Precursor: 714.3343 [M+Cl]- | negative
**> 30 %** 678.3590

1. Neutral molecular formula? C30H49N9O9
2. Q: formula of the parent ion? C30H49ClN9O9-
3. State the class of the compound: Carboxylic acids and derivatives / Amino acids, peptides, and analogues
4. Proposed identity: Thymopentin
5. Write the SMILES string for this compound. CC(C)C(NC(=O)C(CC(=O)O)NC(=O)C(CCCCN)NC(=O)C(N)CCCN=C(N)N)C(=O)NC(Cc1ccc(O)cc1)C(=O)O
6. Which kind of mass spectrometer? Orbitrap ID-X
7. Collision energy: NCE 15
